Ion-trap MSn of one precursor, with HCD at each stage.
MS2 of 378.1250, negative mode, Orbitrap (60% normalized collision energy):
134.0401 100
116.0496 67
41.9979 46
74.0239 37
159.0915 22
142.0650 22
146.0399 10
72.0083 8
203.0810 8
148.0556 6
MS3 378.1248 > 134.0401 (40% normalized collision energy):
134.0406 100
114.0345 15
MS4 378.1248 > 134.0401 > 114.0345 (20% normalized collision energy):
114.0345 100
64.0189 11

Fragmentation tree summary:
C21H17FN3O3- -(C13H12N2O3)-> C8H5FN- -(FH)-> C8H4N-
adduct: [M-H]-
formula: C21H18FN3O3
smiles: O=C(Cn1ccc2ccc(F)cc21)NC(Cc1c[nH]c2ccccc12)C(=O)O
